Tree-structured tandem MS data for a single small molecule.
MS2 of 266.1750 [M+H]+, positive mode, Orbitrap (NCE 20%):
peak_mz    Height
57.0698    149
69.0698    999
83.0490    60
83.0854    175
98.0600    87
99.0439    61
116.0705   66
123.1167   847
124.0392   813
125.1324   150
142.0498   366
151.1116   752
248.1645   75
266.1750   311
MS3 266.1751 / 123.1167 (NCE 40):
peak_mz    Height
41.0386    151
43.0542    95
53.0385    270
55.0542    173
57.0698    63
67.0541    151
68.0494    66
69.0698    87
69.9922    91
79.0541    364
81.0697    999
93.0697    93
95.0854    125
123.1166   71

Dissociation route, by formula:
C15H24NO3+, minus C6H9NO3 gives C9H15+
Question: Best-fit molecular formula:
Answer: C15H23NO3
Question: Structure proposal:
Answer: CC(C)=CC1C(C(=O)NC2CC(C(=O)O)C2)C1(C)C
